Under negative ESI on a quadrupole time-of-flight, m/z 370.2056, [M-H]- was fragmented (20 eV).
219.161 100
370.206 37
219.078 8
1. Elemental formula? C20H26FN5O
2. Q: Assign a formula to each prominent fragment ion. 219.161 C12H19N4-
3. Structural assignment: Cc1cc(N2CCN(C(=O)NCc3ccc(F)cc3)CC2)nc(C(C)C)n1
